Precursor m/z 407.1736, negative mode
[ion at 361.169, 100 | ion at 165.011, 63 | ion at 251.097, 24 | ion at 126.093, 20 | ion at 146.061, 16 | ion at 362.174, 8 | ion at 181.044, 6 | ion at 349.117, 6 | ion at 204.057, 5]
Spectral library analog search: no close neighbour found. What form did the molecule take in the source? [M+HCOO]-. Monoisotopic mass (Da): 362.1761. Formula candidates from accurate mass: C10H27FN6O5S (+1.7 ppm), C20H27ClN2O2 (-2.0 ppm), C12H29Cl2FN6O (-2.8 ppm), C21H30OS2 (+4.4 ppm), C13H29F2N2O5P (-7.8 ppm); 63 CHNOPSFCl formulas within 10 ppm. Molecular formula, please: C20H27ClN2O2. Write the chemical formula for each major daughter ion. 361.169 C20H26ClN2O2-; 251.097 C13H16ClN2O-; 204.057 C12H11ClN-; 181.044 C10H10ClO-; 165.011 C9H6ClO-; 146.061 C9H8NO-; 126.093 C7H12NO-. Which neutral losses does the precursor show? CH2O2 (formic acid from the adduct) to 361.169. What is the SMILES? O=C(CCc1ccccc1Cl)NC1CCN(C(=O)C2CCCCC2)C1. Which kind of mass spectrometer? Bruker timsTOF Pro 2. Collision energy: 40 eV. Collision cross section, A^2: 203.3.
